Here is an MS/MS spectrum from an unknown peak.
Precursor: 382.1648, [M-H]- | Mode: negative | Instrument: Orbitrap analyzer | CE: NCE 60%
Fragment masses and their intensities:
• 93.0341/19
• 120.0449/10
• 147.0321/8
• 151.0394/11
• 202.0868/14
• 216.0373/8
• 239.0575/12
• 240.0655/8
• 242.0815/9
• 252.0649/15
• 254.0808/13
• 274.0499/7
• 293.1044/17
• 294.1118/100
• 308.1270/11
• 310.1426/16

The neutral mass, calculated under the [M-H]- assumption, is 382.1648 + 1.0073 = 383.1721 Da.
5 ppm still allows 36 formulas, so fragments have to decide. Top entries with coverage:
C13H24F3N7OS +1.5 ppm, 89%
C11H27ClN9O2P +1.8 ppm, 87%
C20H27F2NO2S -2.6 ppm, 95%
C22H25NO5 -3.1 ppm, 95%
C18H21N7O3 +3.9 ppm, 95%
Product-ion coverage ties C22H25NO5 with C18H21N7O3; formula assigned as C22H25NO5 (-3.1 ppm, RDBE 11).
Annotated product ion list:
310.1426 C19H20NO3-, loss of C3H4O2
294.1118 C18H16NO3-, loss of C4H8O2
293.1044 C18H15NO3-, loss of C4H9O2
254.0808 C15H12NO3-, loss of C7H12O2
252.0649 C15H10NO3-, loss of C7H14O2
202.0868 C12H12NO2-, loss of C10H12O3
93.0341 C6H5O-, loss of C16H19NO4
Fragment-to-structure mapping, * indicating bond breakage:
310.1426 *Nc1ccc(CC=C(C)C)c(O)c1C(*)(O)c1ccc(OC)cc1
202.0868 *C(=O)Nc1ccc(CC=C(C)C)c(O)c1*
93.0341 *Oc1ccc(*)cc1
What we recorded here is peniprequinolone, with formula C22H25NO5 and SMILES COc1ccc(C2(O)c3c(ccc(CC=C(C)C)c3O)NC(=O)C2OC)cc1.
Why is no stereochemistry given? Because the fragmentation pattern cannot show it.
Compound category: Phenylquinolines
